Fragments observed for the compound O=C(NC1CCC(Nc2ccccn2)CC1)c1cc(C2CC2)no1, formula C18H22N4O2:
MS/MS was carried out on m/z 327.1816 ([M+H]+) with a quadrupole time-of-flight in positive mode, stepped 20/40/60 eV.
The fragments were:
# INTENSE (above 30% of base peak)
327.183 122.024 119.061 95.060 81.070
# MODERATE (5-30%)
233.129 175.123 164.071 153.066 108.045 94.029 79.054 78.033
# FAINT (below 5%)
136.040 80.049
CCS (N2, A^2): 187.1
